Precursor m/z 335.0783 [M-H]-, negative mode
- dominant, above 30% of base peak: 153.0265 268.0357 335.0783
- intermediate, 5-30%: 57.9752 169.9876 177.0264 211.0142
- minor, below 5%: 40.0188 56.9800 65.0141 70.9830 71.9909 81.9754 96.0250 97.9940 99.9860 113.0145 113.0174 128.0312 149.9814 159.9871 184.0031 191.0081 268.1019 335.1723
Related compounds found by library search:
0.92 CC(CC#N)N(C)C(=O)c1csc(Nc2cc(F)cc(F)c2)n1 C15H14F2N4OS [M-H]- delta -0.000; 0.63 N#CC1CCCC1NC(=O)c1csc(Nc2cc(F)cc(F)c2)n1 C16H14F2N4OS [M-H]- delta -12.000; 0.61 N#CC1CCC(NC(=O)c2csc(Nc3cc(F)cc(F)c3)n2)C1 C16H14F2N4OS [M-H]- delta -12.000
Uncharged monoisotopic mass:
336.0856
Possible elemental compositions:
C15H14F2N4OS (-0.2 ppm), C10H17F4N2O4P (-1.9 ppm), C11H13N8O3P (+2.2 ppm), C12H21ClN4OS2 (+3.1 ppm), C12H20F4O2S2 (+4.4 ppm); 50 CHNOPSFCl formulas within 5 ppm
Give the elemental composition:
C15H14F2N4OS
Exercise: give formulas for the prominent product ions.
268.0357 C11H8F2N3OS-, 211.0142 C9H5F2N2S-, 128.0312 C6H4F2N-
Interpret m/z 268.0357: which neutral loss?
C4H5N
In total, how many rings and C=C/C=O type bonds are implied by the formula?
10
Which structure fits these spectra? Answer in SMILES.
CC(C#N)CN(C)C(=O)c1csc(Nc2cc(F)cc(F)c2)n1
Which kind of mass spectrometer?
Orbitrap ID-X
Energy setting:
merged NCE 20/30/60
